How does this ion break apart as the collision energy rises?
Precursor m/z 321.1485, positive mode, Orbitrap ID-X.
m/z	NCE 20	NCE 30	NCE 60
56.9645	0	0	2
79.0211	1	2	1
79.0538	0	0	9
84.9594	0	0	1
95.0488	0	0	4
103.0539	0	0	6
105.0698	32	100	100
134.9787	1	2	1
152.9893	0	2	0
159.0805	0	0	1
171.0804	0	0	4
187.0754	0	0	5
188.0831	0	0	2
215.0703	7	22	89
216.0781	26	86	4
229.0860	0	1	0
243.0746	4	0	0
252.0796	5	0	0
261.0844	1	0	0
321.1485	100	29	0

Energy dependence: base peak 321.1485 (C21H21O3+) at low CE -> 105.0698 (C8H9+) at high CE.
adduct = [M+H]+
fragments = 216.0781 C13H12O3+, 215.0703 C13H11O3+, 105.0698 C8H9+
formula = C21H20O3
name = 7-methyl-9-[(3-methylbenzyl)oxy]-2,3-dihydrocyclopenta[c]chromen-4(1H)-one
smiles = Cc1cccc(COc2cc(C)cc3oc(=O)c4c(c23)CCC4)c1
